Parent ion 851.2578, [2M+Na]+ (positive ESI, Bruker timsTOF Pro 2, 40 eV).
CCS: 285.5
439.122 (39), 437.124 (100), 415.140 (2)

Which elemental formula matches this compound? C22H23ClN2O4.
